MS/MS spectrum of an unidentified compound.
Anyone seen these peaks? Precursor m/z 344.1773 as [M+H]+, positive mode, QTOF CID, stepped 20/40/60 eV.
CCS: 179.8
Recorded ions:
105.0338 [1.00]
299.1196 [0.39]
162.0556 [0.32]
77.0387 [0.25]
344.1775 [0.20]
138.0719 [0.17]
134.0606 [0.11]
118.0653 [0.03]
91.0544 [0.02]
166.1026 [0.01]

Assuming [M+H]+, what neutral mass results? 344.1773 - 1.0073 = 343.1700 Da.
Elemental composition C19H22FN3O2 (+1.2 ppm, RDBE 10), picked from 41 formulas within 10 ppm.
Proposed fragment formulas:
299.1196 C17H16FN2O2+, loss of dimethylamine or ethylamine (C2H7N)
162.0556 C9H8NO2+, loss of C10H15FN2
138.0719 C8H9FN+, loss of C11H14N2O2
134.0606 C8H8NO+, loss of C11H15FN2O
118.0653 C8H8N+, loss of C11H15FN2O2
105.0338 C7H5O+, loss of C12H18FN3O; benzoyl
77.0387 C6H5+, loss of C13H18FN3O2; phenyl
Formula C19H22FN3O2 - structure CN(C)C(CNC(=O)CNC(=O)c1ccccc1)c1cccc(F)c1.
